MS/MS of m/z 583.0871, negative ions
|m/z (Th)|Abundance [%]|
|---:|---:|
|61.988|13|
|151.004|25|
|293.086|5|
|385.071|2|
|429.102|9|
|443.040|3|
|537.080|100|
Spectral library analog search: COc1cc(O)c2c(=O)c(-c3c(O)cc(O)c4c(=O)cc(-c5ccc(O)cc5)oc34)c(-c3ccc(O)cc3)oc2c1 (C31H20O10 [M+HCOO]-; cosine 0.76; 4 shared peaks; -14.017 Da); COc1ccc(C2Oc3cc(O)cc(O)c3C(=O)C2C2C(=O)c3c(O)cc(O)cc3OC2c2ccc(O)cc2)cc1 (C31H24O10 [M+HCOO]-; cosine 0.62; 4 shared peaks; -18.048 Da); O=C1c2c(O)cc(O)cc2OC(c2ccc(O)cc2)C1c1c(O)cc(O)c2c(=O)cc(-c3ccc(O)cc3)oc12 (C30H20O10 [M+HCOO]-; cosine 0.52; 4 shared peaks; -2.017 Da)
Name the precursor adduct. [M+HCOO]-
neutral_monoisotopic_mass: 538.0900
Which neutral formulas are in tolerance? C31H19FO6S (+0.5 ppm), C21H17F3N6O6S (+1.2 ppm), C30H18O10 (-2.0 ppm), C24H23Cl2F2N4O2P (-2.7 ppm), C14H17F6N8O6P (-4.4 ppm); 375 CHNOPSFCl formulas within 5 ppm
Deduce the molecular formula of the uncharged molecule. C30H18O10
Write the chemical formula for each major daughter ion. 537.080 C30H17O10-; 151.004 C7H3O4-
Which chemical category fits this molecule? Biflavonoids and polyflavonoids
Structure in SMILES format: O=c1c(-c2c(O)cc(O)c3c(=O)cc(-c4ccc(O)cc4)oc23)c(-c2ccc(O)cc2)oc2cc(O)cc(O)c12
Identity: 3,8'-Biapigenin
Anyone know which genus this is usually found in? Hypericum
Instrument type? Orbitrap ID-X
CE: 20% (normalized)
